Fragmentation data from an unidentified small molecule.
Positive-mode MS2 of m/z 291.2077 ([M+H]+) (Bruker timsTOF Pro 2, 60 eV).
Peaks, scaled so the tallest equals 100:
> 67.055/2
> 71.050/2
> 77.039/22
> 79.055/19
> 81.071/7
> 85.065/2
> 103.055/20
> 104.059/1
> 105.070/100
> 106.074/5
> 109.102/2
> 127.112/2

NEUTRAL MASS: 290.1994
PRECURSOR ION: C17H27N2O2+
FRAGMENTS: 105.070 C8H9+, 103.055 C8H7+, 81.071 C6H9+, 79.055 C6H7+, 77.039 C6H5+
DIAGNOSTIC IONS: 77.039 = phenyl
FORMULA: C17H26N2O2
RDBE: 6
GROUPS: urea; benzene ring
SMILES: Cc1ccccc1CNC(=O)NCCCC1CCCCO1
